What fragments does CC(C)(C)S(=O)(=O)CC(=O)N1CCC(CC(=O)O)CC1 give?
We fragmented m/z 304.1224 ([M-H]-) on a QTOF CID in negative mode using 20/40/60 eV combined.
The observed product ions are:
strong (>30%): 161.028 142.087
medium (5-30%): 304.124 103.957
CCS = 177.1
